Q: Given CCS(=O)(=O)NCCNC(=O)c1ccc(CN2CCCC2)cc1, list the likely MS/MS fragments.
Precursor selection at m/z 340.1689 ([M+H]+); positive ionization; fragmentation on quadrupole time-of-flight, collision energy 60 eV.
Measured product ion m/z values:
[70.066, 0.07](C4H8N+) [77.039, 0.12](C6H5+) [89.039, 0.19](C7H5+) [90.047, 1.00](C7H6+) [91.055, 0.64](C7H7+) [103.055, 0.07](C8H7+) [105.070, 0.20] [106.066, 0.53](C7H8N+) [118.042, 0.92] [119.073, 0.12](C8H9N+) [120.081, 0.65](C8H10N+) [132.082, 0.07](C9H10N+)
Collision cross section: 176.8
